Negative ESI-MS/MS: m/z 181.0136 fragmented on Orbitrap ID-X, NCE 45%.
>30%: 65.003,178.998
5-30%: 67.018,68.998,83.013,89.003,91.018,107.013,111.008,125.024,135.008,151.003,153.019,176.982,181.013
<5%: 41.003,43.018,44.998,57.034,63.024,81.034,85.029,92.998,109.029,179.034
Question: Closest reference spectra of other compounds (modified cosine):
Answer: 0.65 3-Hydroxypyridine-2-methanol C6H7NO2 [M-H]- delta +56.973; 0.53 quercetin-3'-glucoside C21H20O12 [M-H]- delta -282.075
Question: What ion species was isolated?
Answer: [M-H]-
Question: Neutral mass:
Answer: 182.0215
Question: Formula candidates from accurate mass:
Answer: C6H8F2O2S (-2.4 ppm), C8H6O5 (-3.6 ppm), C9H7FOS (+3.9 ppm)
Question: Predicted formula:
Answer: C8H6O5
Question: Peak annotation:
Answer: 153.019 C7H5O4-, 151.003 C7H3O4-, 135.008 C7H3O3-, 125.024 C6H5O3-, 107.013 C6H3O2-, 92.998 C5HO2-, 91.018 C6H3O-, 89.003 C6HO-
Question: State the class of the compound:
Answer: Phenols
Question: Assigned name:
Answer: 2,4,6-Trihydroxyisophthalaldehyde
Question: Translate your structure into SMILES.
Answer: O=Cc1c(O)cc(O)c(C=O)c1O
